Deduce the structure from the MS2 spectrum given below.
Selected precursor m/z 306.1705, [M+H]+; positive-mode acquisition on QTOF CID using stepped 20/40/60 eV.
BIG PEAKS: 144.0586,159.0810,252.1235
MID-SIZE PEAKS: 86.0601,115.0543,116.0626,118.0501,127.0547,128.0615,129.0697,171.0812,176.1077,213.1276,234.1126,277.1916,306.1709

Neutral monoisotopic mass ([M+H]+): 306.1705 - 1.0073 = 305.1632 Da
Formula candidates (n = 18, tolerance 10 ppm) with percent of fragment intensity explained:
C17H23NO4 +1.7 ppm, 97%
C11H24N5O3P +5.1 ppm, 63%
C15H20FN5O -6.4 ppm, 66%
C10H20FN7O3 +6.7 ppm, 89%
Going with C17H23NO4 here - most fragments fit it, +1.7 ppm off, RDBE 7.
Fragment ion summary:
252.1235 C13H18NO4+, loss of C4H6
159.0810 C11H11O+, loss of C6H13NO3
144.0586 C10H8O+, loss of C7H16NO3
118.0501 C4H8NO3+, loss of C13H16O
86.0601 C4H8NO+, loss of C13H16O3
Putative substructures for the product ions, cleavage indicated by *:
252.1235 *OCC(=O)N1CC(O)CC1c1cccc(OC)c1
86.0601 *C1CC(O)CN1*
Pretty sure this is 2-(cyclopropylmethoxy)-1-[4-hydroxy-2-(3-methoxyphenyl)pyrrolidin-1-yl]ethan-1-one, C17H23NO4, SMILES COc1cccc(C2CC(O)CN2C(=O)COCC2CC2)c1.
